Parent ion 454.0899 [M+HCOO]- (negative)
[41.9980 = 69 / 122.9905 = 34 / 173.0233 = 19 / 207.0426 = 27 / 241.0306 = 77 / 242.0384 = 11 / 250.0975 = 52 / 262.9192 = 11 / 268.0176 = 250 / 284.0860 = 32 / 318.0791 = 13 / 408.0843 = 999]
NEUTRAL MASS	409.0919
CANDIDATE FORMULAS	C13H21ClN5O6P (-0.2 ppm), C21H19N3O2S2 (-0.4 ppm), C11H17F2N9O2S2 (+0.6 ppm), C14H16FN9OS2 (+3.4 ppm); 100 CHNOPSFCl formulas within 5 ppm
FORMULA	C21H19N3O2S2
NEUTRAL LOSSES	CH2O2 (formic acid from the adduct) to 408.0843
DIAGNOSTIC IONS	41.9980 = cyanate
GROUPS	amide, lactam, benzene ring, pyridine, thiophene
SMILES	s1ccc(CC(=O)Nc2ccc3c(c2)Sc2ncccc2C(=O)N3C(C)C)c1
INSTRUMENT	Orbitrap ID-X, MSn scans merged into one pseudo-MS2
COLLISION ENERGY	merged NCE 15/20/40/60
